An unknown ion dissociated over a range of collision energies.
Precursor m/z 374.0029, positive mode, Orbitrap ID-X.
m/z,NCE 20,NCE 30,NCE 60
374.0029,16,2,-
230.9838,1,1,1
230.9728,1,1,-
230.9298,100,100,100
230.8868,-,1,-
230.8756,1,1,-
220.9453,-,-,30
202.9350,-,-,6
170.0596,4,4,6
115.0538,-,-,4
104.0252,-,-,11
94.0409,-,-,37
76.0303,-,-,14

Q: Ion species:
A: [M+H]+
Q: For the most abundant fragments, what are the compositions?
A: 230.9298 C7H4IO+, 104.0252 C7H4O+, 76.0303 C6H4+
Q: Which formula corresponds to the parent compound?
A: C17H12INO
Q: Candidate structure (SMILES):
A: O=C(c1ccc(I)cc1)c1c[nH]cc1-c1ccccc1
